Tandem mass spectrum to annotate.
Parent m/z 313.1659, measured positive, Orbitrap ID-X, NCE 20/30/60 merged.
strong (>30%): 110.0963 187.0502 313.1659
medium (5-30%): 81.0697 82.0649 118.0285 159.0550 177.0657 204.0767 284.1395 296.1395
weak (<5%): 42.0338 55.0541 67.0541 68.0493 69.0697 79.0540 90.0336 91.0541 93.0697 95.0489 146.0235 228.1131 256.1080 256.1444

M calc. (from [M+H]+): 313.1659 - 1.0073 = 312.1586 Da
Considering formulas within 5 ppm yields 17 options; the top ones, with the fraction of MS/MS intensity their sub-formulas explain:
C17H20N4O2 0.0 ppm, 100%
C8H22FN8O2P -0.4 ppm, 88%
C9H22ClFN8O -0.9 ppm, 79%
C14H24ClF3N2 +2.0 ppm, 75%
Going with C17H20N4O2 here - most fragments fit it, 0.0 ppm off, RDBE 10.
How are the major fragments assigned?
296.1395 C17H18N3O2+, loss of ammonia (H3N)
284.1395 C16H18N3O2+, loss of CH3N
204.0767 C10H10N3O2+, loss of C7H11N
187.0502 C10H7N2O2+, loss of C7H14N2
159.0550 C9H7N2O+, loss of C8H14N2O
110.0963 C7H12N+, loss of C10H9N3O2
82.0649 C5H8N+, loss of C12H13N3O2
81.0697 C6H9+, loss of C11H12N4O2
69.0697 C5H9+, loss of C12H12N4O2
Putative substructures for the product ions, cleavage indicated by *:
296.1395 *CCC(NC(=O)c1ccc2c(=O)[nH]c(C)nc2c1)C1(*)CCC1
284.1395 *CC(NC(=O)c1ccc2c(=O)[nH]c(C)nc2c1)C1(*)CCC1
204.0767 *NC(=O)c1ccc2c(=O)[nH]c(C)nc2c1
187.0502 *C(=O)c1ccc2c(=O)[nH]c(C)nc2c1
What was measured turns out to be Cc1nc2cc(C(=O)NC3CCNC34CCC4)ccc2c(=O)[nH]1, i.e. C17H20N4O2.
